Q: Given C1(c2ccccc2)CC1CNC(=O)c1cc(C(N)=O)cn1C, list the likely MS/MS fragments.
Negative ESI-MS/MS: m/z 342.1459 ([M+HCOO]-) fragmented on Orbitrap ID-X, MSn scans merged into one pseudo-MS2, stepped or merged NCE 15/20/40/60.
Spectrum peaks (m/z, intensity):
- Intense [>30%]: 44.9977, 123.0566 [C6H7N2O-]
- Moderate [5-30%]: 41.9984 [CNO-], 296.1410 [C17H18N3O2-]
